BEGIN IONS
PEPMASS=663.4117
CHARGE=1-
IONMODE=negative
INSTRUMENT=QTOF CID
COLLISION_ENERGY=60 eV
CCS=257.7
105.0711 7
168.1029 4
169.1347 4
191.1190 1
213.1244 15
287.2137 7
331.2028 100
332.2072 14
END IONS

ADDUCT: [2M-H]-
FORMULA: C19H28N2O3
SMILES: Cc1ccccc1CCNC(=O)CN1CCCC(CC(=O)O)CC1
